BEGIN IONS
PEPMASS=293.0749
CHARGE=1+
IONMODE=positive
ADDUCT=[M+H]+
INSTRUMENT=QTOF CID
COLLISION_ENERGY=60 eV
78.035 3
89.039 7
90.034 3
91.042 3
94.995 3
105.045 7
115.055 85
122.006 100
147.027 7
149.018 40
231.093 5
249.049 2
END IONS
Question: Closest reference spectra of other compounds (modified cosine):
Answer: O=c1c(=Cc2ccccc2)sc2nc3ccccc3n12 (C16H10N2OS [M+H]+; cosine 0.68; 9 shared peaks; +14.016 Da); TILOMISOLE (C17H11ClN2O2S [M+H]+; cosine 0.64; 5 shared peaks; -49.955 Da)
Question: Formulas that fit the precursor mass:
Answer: C11H17ClF4S (+0.2 ppm), C17H12N2OS (+2.0 ppm), C9H16F4N2S2 (-5.1 ppm); 55 CHNOPSFCl formulas within 10 ppm
Question: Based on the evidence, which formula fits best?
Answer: C17H12N2OS
Question: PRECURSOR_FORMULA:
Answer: C17H13N2OS+
Question: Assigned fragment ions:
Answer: 89.039 C7H5+
Question: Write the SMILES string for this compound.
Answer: Cc1ccccc1C=c1sc2nc3ccccc3n2c1=O
